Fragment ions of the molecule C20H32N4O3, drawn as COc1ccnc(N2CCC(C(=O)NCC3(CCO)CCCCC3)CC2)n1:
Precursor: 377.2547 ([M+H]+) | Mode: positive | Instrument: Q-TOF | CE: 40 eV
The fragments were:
below 5%:
202.098 [C11H12N3O+]	219.125 [C11H15N4O+]
5-30%:
164.083 [C8H10N3O+]	238.119	377.256 [C20H33N4O3+]
above 30% of base peak:
138.067 [C6H8N3O+]	192.114 [C10H14N3O+]	220.109 [C11H14N3O2+]
